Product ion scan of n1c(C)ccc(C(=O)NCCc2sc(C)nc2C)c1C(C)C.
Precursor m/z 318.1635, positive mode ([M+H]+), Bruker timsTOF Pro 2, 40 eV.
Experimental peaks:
strong (>30%): 107.074 120.081 [C8H10N+] 134.096 [C9H12N+] 140.053 [C7H10NS+] 144.081 [C10H10N+] 162.091 [C10H12NO+]
medium (5-30%): 99.027 121.088 [C8H11N+] 127.045 [C6H9NS+] 135.104 [C9H13N+] 149.071 [C8H9N2O+] 164.108 [C10H14NO+] 177.103 [C10H13N2O+] 318.164 [C17H24N3OS+]
weak (<5%): 132.082 [C9H10N+] 133.088 [C9H11N+] 147.068 [C9H9NO+] 148.073 179.118 [C10H15N2O+]
